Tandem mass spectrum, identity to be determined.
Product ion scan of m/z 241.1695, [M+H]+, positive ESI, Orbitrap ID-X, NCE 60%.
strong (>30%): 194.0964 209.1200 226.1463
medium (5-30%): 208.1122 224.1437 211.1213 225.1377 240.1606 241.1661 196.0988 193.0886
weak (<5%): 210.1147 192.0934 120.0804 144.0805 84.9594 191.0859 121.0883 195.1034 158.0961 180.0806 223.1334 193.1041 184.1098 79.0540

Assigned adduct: [M+H]+. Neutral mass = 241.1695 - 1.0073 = 240.1622 Da.
Candidate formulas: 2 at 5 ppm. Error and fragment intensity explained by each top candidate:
C6H18F2N8 -0.1 ppm, 49%
C16H20N2 -1.8 ppm, 50%
Final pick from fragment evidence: C16H20N2, at -1.8 ppm, RDBE 8.
Can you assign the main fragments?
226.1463 C15H18N2+, loss of a methyl radical (CH3)
224.1437 C16H18N+, loss of ammonia (H3N)
209.1200 C15H15N+, loss of CH6N
208.1122 C15H14N+, loss of CH7N
194.0964 C14H12N+, loss of C2H9N
Result: 3,3',5,5'-Tetramethylbenzidine | C16H20N2 | Cc1cc(-c2cc(C)c(N)c(C)c2)cc(C)c1N
Class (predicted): Biphenyls and derivatives
